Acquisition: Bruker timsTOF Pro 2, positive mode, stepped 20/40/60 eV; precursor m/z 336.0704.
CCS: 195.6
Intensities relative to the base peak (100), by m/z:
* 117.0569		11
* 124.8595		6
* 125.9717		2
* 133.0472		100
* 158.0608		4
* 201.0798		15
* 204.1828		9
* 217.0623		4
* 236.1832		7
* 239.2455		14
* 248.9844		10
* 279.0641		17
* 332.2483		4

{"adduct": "[M+H]+", "neutral_mass": "335.0628", "formula": "C16H14FNO4S", "smiles": "O=C(O)C1COCCN1C(=O)c1ccc(-c2ccccc2F)s1", "name": "4-[5-(2-fluorophenyl)thiophene-2-carbonyl]morpholine-3-carboxylic acid"}
